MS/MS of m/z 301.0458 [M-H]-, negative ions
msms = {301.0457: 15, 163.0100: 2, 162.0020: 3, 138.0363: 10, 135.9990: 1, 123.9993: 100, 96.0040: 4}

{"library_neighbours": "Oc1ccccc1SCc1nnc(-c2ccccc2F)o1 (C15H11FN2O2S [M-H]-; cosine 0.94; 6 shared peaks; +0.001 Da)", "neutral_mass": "302.0525", "formula": "C15H11FN2O2S", "smiles": "Oc1ccccc1SCc1nnc(-c2cccc(F)c2)o1", "name": "2-({[5-(3-fluorophenyl)-1,3,4-oxadiazol-2-yl]methyl}sulfanyl)phenol", "instrument": "Bruker timsTOF Pro 2", "collision_energy": "20/40/60 eV combined", "ccs": "163.4"}
